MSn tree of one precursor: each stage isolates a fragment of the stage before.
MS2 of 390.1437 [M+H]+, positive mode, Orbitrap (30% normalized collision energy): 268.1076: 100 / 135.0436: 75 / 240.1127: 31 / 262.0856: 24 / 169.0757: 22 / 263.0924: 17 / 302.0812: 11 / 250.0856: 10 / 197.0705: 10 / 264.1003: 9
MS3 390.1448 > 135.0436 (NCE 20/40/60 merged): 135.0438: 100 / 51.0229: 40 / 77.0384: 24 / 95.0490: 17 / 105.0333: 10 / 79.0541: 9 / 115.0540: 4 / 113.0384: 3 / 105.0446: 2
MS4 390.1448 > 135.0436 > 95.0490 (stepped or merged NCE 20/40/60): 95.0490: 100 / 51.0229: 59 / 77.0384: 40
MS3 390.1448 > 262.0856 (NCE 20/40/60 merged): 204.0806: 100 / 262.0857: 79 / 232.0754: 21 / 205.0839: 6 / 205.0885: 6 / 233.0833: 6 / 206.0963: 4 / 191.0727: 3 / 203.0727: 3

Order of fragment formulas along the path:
C22H20N3O4+ -(C14H13N3O2)-> C8H7O2+ -(C2O)-> C6H7O+
C22H20N3O4+ -(C5H8N2O2)-> C17H12NO2+
Formula	C22H19N3O4
Smiles	CN1CC(=O)N2C(Cc3c([nH]c4ccccc34)C2c2ccc3c(c2)OCO3)C1=O
Name	Tadalafil
